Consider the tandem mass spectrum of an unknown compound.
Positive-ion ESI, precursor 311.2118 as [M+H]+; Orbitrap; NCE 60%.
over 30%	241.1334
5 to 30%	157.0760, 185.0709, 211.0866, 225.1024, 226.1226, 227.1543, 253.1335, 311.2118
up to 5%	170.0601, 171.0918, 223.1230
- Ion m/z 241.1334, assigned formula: C15H17N2O+
- Which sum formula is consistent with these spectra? C20H26N2O
- Give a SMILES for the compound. CCCCCNc1c2c(nc3ccccc13)CC(C)(C)CC2=O
